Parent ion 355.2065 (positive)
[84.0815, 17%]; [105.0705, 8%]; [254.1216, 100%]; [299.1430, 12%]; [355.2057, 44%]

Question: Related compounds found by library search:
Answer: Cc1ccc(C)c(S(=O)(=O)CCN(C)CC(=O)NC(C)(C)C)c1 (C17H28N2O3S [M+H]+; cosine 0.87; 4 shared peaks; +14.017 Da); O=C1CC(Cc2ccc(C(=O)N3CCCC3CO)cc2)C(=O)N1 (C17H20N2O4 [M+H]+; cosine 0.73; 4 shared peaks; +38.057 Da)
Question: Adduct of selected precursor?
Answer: [M+H]+
Question: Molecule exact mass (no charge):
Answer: 354.1977
Question: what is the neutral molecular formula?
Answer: C18H30N2O3S
Question: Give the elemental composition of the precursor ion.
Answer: C18H31N2O3S+
Question: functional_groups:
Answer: amide, sulfone, tertiary amine, benzene ring
Question: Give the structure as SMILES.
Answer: CCN(CCS(=O)(=O)c1cc(C)ccc1C)CC(=O)NC(C)(C)C
Question: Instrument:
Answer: Bruker timsTOF Pro 2
Question: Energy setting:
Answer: stepped 20/40/60 eV
